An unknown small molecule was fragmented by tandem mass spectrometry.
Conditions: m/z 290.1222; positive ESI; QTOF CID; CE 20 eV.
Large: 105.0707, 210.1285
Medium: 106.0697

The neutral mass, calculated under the [M+H]+ assumption, is 290.1222 - 1.0073 = 289.1149 Da.
Q: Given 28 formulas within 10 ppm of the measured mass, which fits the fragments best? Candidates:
C13H20FNO3S +0.5 ppm, 100%
C10H21F2NO4S -3.5 ppm, 100%
C16H19NO2S +4.4 ppm, 100%
C11H17F2N5S -8.1 ppm, 100%
Fragment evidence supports C16H19NO2S and C11H17F2N5S equally; accepted formula C16H19NO2S at +4.4 ppm with RDBE 8.
Assign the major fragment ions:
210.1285 C15H16N+, loss of CH4O2S
105.0707 C8H9+, loss of C8H11NO2S
Conclusion: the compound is Cc1cccc(CNc2ccccc2CS(C)(=O)=O)c1, formula C16H19NO2S.
